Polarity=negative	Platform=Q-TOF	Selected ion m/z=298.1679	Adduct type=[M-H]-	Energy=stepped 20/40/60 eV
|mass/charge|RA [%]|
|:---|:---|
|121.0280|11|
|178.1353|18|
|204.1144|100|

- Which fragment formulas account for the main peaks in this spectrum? 204.1144 C11H14N3O-; 178.1353 C10H16N3-; 121.0280 C5H3N3O-
- Neutral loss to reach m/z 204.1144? C5H6N2
- Formula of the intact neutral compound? C16H21N5O
- What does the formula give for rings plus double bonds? 9
- Suggested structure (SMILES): O=C(Nc1cccnc1)Nc1cc(CC2CCCCC2)n[nH]1
- Common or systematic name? 3-[3-(cyclohexylmethyl)-1H-pyrazol-5-yl]-1-(pyridin-3-yl)urea
